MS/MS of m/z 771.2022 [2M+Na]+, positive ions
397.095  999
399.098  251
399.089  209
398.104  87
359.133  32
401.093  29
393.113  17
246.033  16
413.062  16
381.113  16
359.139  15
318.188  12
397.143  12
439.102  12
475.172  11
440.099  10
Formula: C16H23ClN2O4S
Groups: amide; sulfonamide; benzene ring; piperidine; aryl chloride
Smiles: CCCOc1cc(C)c(Cl)cc1S(=O)(=O)N1CCC(C(N)=O)CC1
Instrument: Bruker timsTOF Pro 2
Collision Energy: 40 eV
Ccs: 274.2
